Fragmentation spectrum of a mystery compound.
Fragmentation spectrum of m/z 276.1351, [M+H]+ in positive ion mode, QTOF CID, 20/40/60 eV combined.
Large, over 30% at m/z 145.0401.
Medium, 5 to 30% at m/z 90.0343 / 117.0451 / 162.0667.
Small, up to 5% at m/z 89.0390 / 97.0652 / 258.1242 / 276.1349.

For [M+H]+ the neutral molecule weighs 276.1351 - 1.0073 = 275.1278.
formula_candidates=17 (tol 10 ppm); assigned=C14H17N3O3; error=+3.0 ppm; rdbe=8
Explaining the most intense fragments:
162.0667 C8H8N3O+, loss of C6H10O2
145.0401 C8H5N2O+, loss of C6H13NO2
117.0451 C7H5N2+, loss of C7H13NO3
90.0343 C6H4N+, loss of C8H14N2O3
Assigned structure c1ccc2c(C(=O)NC3(CO)CCOCC3)n[nH]c2c1; molecular formula C14H17N3O3.
